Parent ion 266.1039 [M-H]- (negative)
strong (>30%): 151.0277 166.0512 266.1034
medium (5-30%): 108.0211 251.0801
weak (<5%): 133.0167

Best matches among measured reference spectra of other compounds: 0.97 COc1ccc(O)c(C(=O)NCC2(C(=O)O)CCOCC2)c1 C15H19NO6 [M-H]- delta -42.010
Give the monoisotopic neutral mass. 267.1107
Anyone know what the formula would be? C13H17NO5
Key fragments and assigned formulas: 251.0801 C12H13NO5-; 166.0512 C8H8NO3-; 151.0277 C7H5NO3-; 108.0211 C6H4O2-
Loss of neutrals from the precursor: CH3 (a methyl radical) to 251.0801
Identity: 3-[(2-hydroxy-5-methoxyphenyl)formamido]-2,2-dimethylpropanoic acid
Best-matching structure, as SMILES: OC(=O)C(C)(C)CNC(=O)c1cc(OC)ccc1O
MS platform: Bruker timsTOF Pro 2
Energy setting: stepped 20/40/60 eV
CCS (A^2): 161.1
